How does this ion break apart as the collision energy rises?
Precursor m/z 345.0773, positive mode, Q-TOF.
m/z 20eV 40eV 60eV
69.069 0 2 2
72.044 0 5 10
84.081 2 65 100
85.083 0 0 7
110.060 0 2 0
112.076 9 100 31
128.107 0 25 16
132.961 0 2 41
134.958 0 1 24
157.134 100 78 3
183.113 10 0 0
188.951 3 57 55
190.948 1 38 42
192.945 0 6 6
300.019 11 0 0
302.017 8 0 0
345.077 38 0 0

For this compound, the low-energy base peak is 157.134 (C8H17N2O+) and the high-energy base peak is 84.081 (C5H10N+).
1. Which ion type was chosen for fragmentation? [M+H]+
2. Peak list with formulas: 300.019 C13H12Cl2NO3+; 188.951 C7H3Cl2O2+; 183.113 C9H15N2O2+; 157.134 C8H17N2O+; 132.961 C5H3Cl2+; 128.107 C7H14NO+; 112.076 C6H10NO+; 84.081 C5H10N+
3. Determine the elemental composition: C15H18Cl2N2O3
4. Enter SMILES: c1(C(=O)N2CCCC(C(=O)N(C)C)C2)c(O)cc(Cl)cc1Cl
5. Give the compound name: 1-(2,4-dichloro-6-hydroxybenzoyl)-N,N-dimethylpiperidine-3-carboxamide
